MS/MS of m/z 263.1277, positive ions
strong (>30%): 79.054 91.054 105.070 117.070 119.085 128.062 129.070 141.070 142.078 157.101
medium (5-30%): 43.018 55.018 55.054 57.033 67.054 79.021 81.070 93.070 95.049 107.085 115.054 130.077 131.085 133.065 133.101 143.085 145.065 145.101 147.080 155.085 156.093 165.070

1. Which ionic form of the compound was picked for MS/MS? [M+H]+
2. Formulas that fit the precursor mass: C15H18O4 (-0.3 ppm), C12H19FO5 (-4.7 ppm), C8H15F5N4 (-4.8 ppm), C16H19FS (+4.9 ppm); 9 CHNOPSFCl formulas within 5 ppm
3. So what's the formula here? C15H18O4
4. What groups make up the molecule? lactone
5. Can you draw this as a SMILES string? C=C1C(=O)OC2C1CCC(C)=C1CCC(=O)OC12C
6. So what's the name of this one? Psilostachyin B
7. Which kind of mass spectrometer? Orbitrap ID-X
8. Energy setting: 60% (normalized)
